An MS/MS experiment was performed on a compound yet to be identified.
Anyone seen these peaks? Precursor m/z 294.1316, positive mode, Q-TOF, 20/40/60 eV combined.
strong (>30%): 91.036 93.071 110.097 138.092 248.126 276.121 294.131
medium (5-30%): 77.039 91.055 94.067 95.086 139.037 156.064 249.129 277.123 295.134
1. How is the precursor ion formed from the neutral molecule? [M+H]+
2. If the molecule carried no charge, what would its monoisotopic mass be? 293.1239
3. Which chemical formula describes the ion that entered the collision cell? C13H19F3NO3+
4. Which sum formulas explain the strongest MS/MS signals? 276.121 C13H17F3NO2+, 248.126 C12H17F3NO+, 156.064 C5H9F3NO+, 139.037 C5H6F3O+, 110.097 C7H12N+, 95.086 C7H11+, 91.036 C4H5F2+, 77.039 C6H5+
5. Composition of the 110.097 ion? C7H12N+
6. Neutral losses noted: H2O (water) to 276.121; CH2O2 (formic acid (or H2O + CO)) to 248.126
7. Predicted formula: C13H18F3NO3
8. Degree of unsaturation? 4
9. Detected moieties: carboxylic acid, amide, piperidine, trifluoromethyl
10. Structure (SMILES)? CC(CC(=O)N1CC2CCC1C(C(=O)O)C2)C(F)(F)F
